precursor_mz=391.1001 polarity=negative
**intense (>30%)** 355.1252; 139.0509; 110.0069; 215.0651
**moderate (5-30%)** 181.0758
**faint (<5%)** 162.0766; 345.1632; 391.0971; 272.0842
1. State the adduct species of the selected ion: [M+Cl]-
2. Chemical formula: C18H20N4O2S
3. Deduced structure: NC(=O)C1(NCC(=O)Nc2cccc(CSc3ccccn3)c2)CC1
4. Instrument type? Bruker timsTOF Pro 2
5. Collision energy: stepped 20/40/60 eV
6. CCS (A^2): 267.4
